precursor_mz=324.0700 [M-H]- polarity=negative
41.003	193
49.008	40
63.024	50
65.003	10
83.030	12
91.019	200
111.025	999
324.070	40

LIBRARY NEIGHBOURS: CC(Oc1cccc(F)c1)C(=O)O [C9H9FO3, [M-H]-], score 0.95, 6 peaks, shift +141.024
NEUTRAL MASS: 325.0784
CANDIDATE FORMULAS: C16H17F2NS2 (+0.7 ppm), C15H16FNO4S (-3.5 ppm), C12H18Cl2FN3O2 (+3.9 ppm); 35 CHNOPSFCl formulas within 5 ppm
FORMULA: C15H16FNO4S
GROUPS: methoxy, aniline nitrogen, sulfonamide, benzene ring, aryl fluoride
SMILES: COc1ccccc1NS(=O)(=O)CCOc1ccc(F)cc1
INSTRUMENT: Orbitrap ID-X, MSn scans merged into one pseudo-MS2
COLLISION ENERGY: NCE 20/30/40/60 merged
